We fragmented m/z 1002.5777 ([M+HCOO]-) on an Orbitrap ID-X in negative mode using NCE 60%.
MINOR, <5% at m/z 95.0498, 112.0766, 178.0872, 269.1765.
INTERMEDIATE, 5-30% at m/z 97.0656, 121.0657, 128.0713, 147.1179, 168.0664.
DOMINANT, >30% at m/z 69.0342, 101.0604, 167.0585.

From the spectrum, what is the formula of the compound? C53H83NO14
What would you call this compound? 001, RAD
Inferred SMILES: COC1CC2CCC(C)C(O)(O2)C(=O)C(=O)N2CCCCC2C(=O)OC(C(C)CC2CCC(OCCO)C(OC)C2)CC(=O)C(C)C=C(C)C(O)C(OC)C(=O)C(C)CC(C)C=CC=CC=C1C
